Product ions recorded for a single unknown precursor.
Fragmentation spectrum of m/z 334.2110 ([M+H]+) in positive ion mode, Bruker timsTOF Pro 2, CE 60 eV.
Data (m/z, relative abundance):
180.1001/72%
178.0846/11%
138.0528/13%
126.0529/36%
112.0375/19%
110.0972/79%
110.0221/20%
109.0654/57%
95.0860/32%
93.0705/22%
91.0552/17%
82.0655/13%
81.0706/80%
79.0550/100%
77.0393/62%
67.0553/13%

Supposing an [M+H]+ ion, M works out to 334.2110 - 1.0073 = 333.2037 Da.
Taking C16H26F3N3O from the 17 candidates at 10 ppm (+2.8 ppm error, RDBE 4).
Major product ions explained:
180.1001 C8H13F3N+, loss of C8H14N2O
138.0528 C5H7F3N+, loss of C11H20N2O
126.0529 C4H7F3N+, loss of C12H20N2O
112.0375 C3H5F3N+, loss of C13H22N2O
110.0972 C7H12N+, loss of C9H15F3N2O
110.0221 C3H3F3N+, loss of C13H24N2O
109.0654 C7H9O+, loss of C9H18F3N3
95.0860 C7H11+, loss of C9H16F3N3O
81.0706 C6H9+, loss of C10H18F3N3O
Substructure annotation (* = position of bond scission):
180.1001 *CC1CCN(CC(F)(F)F)CC1
110.0972 *C1NCC12CCCC2
81.0706 *CC1(*)CCCC1
Our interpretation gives N-{[1-(2,2,2-trifluoroethyl)piperidin-4-yl]methyl}-2-azaspiro[3.4]octane-1-carboxamide (C16H26F3N3O): O=C(NCC1CCN(CC(F)(F)F)CC1)C1NCC12CCCC2
